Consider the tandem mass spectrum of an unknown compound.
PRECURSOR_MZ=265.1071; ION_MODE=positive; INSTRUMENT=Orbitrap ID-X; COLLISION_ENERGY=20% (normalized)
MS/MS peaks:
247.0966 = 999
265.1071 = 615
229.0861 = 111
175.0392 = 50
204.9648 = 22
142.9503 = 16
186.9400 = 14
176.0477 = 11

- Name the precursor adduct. [M+H]+
- Which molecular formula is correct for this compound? C14H16O5
- Biosynthetic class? Shikimates and Phenylpropanoids; Coumarins; Simple coumarins
- Resolved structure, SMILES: CC(C)(O)C(O)Cc1cc2ccc(=O)oc2cc1O
- Which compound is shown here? (+)-Peusedanol
